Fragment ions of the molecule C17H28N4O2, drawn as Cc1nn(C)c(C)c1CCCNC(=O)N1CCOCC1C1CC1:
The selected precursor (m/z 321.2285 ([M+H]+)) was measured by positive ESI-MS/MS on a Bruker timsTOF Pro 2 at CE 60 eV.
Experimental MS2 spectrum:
- LOW: 72.0446 [C3H6NO+],94.0653 [C6H8N+],95.0735 [C6H9N+]
- MID: 70.0288 [C3H4NO+],82.0655 [C5H8N+],86.0601 [C4H8NO+],109.0767 [C6H9N2+],111.0924 [C6H11N2+],137.1081 [C8H13N2+],151.1236 [C9H15N2+],194.1294 [C10H16N3O+]
- HIGH: 123.0925 [C7H11N2+]
CCS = 176.6
